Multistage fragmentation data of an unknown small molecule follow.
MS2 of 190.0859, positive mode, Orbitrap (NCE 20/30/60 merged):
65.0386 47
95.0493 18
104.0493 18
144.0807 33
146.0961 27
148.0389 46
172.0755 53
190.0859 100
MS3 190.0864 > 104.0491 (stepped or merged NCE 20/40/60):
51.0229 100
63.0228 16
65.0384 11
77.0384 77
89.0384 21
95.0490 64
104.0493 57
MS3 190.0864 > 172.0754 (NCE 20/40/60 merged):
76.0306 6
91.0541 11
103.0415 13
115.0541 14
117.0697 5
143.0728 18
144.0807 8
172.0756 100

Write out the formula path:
C11H12NO2+ -(C4H6O2)-> C7H6N+
C11H12NO2+ -(H2O)-> C11H10NO+
{"adduct": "[M+H]+", "formula": "C11H11NO2", "smiles": "O=C(O)c1ccc(N2CC=CC2)cc1"}
